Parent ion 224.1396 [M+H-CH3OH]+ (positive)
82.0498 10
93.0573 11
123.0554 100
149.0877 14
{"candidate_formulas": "C12H21N3O3 (+1.0 ppm), C10H23F2N3S (+1.8 ppm), C12H24ClF2N (+7.9 ppm), C10H18FN7 (-8.8 ppm), C12H21F4N (-9.7 ppm); 7 CHNOPSFCl formulas within 10 ppm", "formula": "C12H21N3O3", "groups": "amide, alcohol, methoxy, pyrazole", "smiles": "COCC(C)(CCO)NC(=O)c1n[nH]c(C)c1C", "name": "N-(4-hydroxy-1-methoxy-2-methylbutan-2-yl)-4,5-dimethyl-1H-pyrazole-3-carboxamide", "instrument": "Bruker timsTOF Pro 2", "collision_energy": "60 eV", "ccs": "150.1"}
